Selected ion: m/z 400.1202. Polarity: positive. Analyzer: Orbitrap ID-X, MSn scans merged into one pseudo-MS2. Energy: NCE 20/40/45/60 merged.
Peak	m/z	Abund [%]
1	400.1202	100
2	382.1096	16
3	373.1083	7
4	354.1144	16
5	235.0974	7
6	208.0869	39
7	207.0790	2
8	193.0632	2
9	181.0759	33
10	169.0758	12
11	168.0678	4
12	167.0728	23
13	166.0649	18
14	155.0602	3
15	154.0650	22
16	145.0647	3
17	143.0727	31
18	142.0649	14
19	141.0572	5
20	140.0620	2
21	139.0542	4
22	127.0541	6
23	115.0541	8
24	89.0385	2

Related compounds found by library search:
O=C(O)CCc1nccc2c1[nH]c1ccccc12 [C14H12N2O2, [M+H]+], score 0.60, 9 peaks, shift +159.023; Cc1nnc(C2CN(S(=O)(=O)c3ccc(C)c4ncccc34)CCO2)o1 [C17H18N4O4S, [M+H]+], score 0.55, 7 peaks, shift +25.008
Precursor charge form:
[M+H]+
Neutral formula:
C22H14FN5O2
Formula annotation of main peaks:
382.1096 C22H13FN5O+, 354.1144 C21H13FN5+, 142.0649 C10H8N+
Can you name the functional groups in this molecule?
carboxylic acid, benzene ring, pyridine, imidazole, aryl fluoride
SMILES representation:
O=C(O)c1ccc(-c2cnc3ncc(Cc4ccc5ncccc5c4)n3n2)cc1F
